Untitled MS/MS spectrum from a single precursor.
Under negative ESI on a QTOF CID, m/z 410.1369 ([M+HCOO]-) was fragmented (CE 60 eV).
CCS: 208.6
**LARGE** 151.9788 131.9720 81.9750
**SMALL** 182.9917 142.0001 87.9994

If [M+HCOO]- is correct, the neutral compound is 410.1369 - 44.9982 = 365.1387 Da.
Even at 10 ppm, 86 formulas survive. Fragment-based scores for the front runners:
C15H22F3N3O2S +0.6 ppm, 100%
C16H26F2NO2PS -0.8 ppm, 100%
C13H25ClN5O3P +0.9 ppm, 99%
C18H24FN3S2 -2.4 ppm, 100%
Peak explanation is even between C15H22F3N3O2S and C18H24FN3S2. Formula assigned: C15H22F3N3O2S (+0.6 ppm, RDBE 5).
Annotated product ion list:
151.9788 C4HF3NS-, loss of C12H22N2O4
131.9720 C4F2NS-, loss of C12H23FN2O4
81.9750 C3NS-, loss of C13H23F3N2O4
Candidate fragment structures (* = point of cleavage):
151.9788 *c1nc(C(F)(F)F)cs1
81.9750 *c1csc(*)n1
So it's C(=O)(NCc1nc(C(F)(F)F)cs1)NCC1CCCOC1C(C)C, which fits C15H22F3N3O2S.
